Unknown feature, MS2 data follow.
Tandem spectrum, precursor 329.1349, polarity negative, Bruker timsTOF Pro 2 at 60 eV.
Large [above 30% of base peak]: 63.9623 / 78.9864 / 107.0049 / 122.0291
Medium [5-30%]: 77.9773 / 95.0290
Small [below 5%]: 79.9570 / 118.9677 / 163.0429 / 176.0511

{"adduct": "[M-H]-", "formula": "C15H23FN2O3S", "smiles": "CCN(CC)S(=O)(=O)CC(=O)NC(C)(C)c1cccc(F)c1"}
